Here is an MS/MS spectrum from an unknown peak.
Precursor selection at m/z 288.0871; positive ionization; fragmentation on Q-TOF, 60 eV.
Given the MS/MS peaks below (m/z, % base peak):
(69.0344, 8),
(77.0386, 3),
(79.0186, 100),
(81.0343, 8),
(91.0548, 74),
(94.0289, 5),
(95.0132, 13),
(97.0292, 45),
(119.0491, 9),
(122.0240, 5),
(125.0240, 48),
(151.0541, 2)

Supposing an [M+H]+ ion, M works out to 288.0871 - 1.0073 = 287.0798 Da.
Entry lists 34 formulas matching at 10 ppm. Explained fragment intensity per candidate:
C8H13N7O3S -0.8 ppm, 100%
C15H13NO5 +1.6 ppm, 100%
C9H14N5O4P +5.2 ppm, 100%
Fragment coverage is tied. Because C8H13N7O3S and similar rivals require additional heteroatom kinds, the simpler C15H13NO5 is chosen (+1.6 ppm; RDBE 10).
Which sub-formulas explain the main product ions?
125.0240 C6H5O3+, loss of C9H9NO2
119.0491 C8H7O+, loss of C7H7NO4
97.0292 C5H5O2+, loss of C10H9NO3
95.0132 C5H3O2+, loss of C10H11NO3
94.0289 C5H4NO+, loss of C10H10O4
91.0548 C7H7+, loss of C8H7NO5; benzyl/tropylium
81.0343 C5H5O+, loss of C10H9NO4
79.0186 C5H3O+, loss of C10H11NO4
69.0344 C4H5O+, loss of C11H9NO4
Assign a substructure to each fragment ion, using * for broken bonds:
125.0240 *Cc1ccc(C(=O)O)o1
119.0491 *C1Cc2ccccc2O1
97.0292 *C(=O)c1ccc(*)o1
95.0132 *C(=O)c1ccc(*)o1
Assigned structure O=C(O)c1ccc(CNC(=O)C2Cc3ccccc3O2)o1; molecular formula C15H13NO5.
